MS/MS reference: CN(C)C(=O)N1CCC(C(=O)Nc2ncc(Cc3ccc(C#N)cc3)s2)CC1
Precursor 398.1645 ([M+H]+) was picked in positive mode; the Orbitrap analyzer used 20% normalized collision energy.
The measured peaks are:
398.164,7
353.106,9
255.149,2
242.038,3
240.138,2
183.113,12
147.091,2
112.075,100
